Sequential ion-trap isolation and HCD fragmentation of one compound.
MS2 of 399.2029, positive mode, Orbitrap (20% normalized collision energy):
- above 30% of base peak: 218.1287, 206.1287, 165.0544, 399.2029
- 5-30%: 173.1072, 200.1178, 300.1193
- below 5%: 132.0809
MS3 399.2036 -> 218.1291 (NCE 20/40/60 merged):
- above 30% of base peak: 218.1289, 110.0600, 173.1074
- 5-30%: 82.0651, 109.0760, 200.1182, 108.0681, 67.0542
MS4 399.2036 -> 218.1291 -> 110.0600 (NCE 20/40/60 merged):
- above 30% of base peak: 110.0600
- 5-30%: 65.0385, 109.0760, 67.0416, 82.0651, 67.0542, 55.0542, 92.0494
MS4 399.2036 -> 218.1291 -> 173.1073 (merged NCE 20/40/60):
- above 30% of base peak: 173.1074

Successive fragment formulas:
C21H27N4O4+ -(C9H11NO3)-> C12H16N3O+ -(C6H8N2)-> C6H8NO+
C21H27N4O4+ -(C9H11NO3)-> C12H16N3O+ -(CH3NO)-> C11H13N2+
{"adduct": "[M+H]+", "formula": "C21H26N4O4", "smiles": "COc1cccc(OC)c1C(=O)NCc1cccnc1N1CCC(C(N)=O)CC1"}
